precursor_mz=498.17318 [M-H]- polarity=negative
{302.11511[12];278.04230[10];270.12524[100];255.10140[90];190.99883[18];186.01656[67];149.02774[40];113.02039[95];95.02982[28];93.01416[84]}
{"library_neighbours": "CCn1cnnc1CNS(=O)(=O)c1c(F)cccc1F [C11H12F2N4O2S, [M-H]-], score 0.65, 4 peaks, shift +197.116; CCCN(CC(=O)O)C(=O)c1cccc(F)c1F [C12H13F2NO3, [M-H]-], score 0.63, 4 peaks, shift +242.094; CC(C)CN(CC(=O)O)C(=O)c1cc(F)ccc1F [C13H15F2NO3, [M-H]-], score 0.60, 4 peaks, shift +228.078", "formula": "C27H27F2NO6", "fragments": "270.12524 C17H18O3-, 255.10140 C16H15O3-, 149.02774 C8H4FNO-, 113.02039 C6H3F2-, 95.02982 C6H4F-, 93.01416 C6H2F-", "class": "Amino acids, peptides, and analogues", "name": "Firategrast", "smiles": "CCOCc1cc(OC)c(-c2ccc(CC(NC(=O)c3c(F)cccc3F)C(=O)O)cc2)c(OC)c1", "instrument": "Orbitrap ID-X", "collision_energy": "NCE 60"}
